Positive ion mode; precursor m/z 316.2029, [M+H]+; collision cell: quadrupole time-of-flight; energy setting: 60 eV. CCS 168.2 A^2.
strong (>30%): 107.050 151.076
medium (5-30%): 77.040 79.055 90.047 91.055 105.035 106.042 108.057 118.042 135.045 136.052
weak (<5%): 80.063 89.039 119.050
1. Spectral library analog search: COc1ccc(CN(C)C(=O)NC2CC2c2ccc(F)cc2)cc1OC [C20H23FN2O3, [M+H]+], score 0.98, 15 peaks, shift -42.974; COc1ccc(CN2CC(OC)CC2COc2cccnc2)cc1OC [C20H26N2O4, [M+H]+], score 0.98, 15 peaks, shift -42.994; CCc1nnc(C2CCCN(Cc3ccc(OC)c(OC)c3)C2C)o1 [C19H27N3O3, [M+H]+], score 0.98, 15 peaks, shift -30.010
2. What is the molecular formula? C18H25N3O2
3. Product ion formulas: 151.076 C9H11O2+, 135.045 C8H7O2+, 107.050 C7H7O+
4. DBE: 8
5. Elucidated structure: COc1ccc(CN2CCCC2Cn2ccnc2C)cc1OC
6. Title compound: 1-({1-[(3,4-dimethoxyphenyl)methyl]pyrrolidin-2-yl}methyl)-2-methyl-1H-imidazole
